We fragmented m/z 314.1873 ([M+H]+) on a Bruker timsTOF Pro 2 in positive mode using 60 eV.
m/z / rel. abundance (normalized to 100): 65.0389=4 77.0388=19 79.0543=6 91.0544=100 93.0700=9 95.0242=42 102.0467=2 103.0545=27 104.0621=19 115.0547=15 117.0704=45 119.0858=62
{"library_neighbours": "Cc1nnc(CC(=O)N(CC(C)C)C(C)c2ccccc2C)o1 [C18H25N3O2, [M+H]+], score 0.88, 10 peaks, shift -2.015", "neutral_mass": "313.1790", "candidate_formulas": "C11H23N9S (+1.0 ppm), C16H28NO3P (-2.1 ppm), C10H25ClFN7O (+2.3 ppm), C18H23N3O2 (+3.2 ppm), C23H23N (-9.7 ppm); 26 CHNOPSFCl formulas within 10 ppm", "formula": "C18H23N3O2", "diagnostic_ions": "91.0544 = benzyl/tropylium; 77.0388 = phenyl", "groups": "amide, benzene ring, pyrazole", "smiles": "Cc1ccc(CCN(CC2CCCO2)C(=O)c2cc[nH]n2)cc1", "name": "N-[2-(4-methylphenyl)ethyl]-N-[(oxolan-2-yl)methyl]-1H-pyrazole-3-carboxamide"}
